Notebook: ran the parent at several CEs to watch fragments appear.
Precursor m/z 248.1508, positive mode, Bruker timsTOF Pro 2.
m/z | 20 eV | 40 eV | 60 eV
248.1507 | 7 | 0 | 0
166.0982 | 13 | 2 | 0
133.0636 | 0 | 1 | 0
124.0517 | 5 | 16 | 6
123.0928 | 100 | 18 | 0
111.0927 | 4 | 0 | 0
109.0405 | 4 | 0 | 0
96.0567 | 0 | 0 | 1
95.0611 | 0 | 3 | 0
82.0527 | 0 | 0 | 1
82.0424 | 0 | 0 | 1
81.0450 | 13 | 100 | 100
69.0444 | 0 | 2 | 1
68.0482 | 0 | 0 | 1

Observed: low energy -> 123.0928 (C7H11N2+) base peak; high energy -> 81.0450 (C4H5N2+) base peak.
{"adduct": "[M+H]+", "fragments": "124.0517 C5H6N3O+, 123.0928 C7H11N2+, 81.0450 C4H5N2+", "formula": "C12H17N5O", "smiles": "CCCn1cc(CNc2nc(C3CC3)no2)cn1", "name": "3-cyclopropyl-N-[(1-propyl-1H-pyrazol-4-yl)methyl]-1,2,4-oxadiazol-5-amine"}
